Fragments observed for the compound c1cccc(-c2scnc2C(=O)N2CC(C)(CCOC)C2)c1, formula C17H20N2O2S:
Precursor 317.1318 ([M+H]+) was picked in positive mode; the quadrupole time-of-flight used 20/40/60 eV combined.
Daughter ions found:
89.039 (rel. 9)
116.050 (rel. 4)
133.012 (rel. 24)
160.023 (rel. 8) C9H6NS+
187.033 (rel. 5) C10H7N2S+
188.018 (rel. 100) C10H6NOS+
206.028 (rel. 3) C10H8NO2S+
217.044 (rel. 12) C11H9N2OS+
317.132 (rel. 34) C17H21N2O2S+
